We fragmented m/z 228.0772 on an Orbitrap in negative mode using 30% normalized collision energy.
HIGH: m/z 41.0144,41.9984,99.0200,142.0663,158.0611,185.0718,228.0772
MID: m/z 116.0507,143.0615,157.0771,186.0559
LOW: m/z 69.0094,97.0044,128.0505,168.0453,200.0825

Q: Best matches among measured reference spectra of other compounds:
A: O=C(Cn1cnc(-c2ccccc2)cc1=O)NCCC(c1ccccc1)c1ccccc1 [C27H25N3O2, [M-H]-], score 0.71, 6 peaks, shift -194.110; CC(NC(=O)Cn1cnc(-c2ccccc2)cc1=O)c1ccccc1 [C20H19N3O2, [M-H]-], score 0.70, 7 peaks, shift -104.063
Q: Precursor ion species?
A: [M-H]-
Q: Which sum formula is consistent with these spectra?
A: C12H11N3O2
Q: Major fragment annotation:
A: 185.0718 C11H9N2O-, 158.0611 C10H8NO-, 142.0663 C10H8N-, 41.9984 CNO-, 41.0144 CHN2-
Q: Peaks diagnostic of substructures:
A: 41.9984 = cyanate
Q: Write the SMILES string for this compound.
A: NC1=NC(=O)C(Cc2c[nH]c3ccccc23)O1
Q: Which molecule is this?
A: (5R)-2-imino-5-(1H-indol-3-ylmethyl)-5H-1,3-oxazol-4-ol
Q: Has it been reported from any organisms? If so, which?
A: Streptomyces griseus
